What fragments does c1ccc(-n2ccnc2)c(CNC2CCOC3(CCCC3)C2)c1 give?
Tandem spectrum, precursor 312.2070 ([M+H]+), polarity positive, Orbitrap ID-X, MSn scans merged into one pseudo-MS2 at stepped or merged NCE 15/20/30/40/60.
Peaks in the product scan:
strong (>30%): 312.2072 157.0759 212.1184 230.1290 130.0650 155.0603
medium (5-30%): 200.1183 156.0681 67.0539 55.0540 103.0542 174.1027 195.0917 85.0644
weak (<5%): 183.0917 169.0760
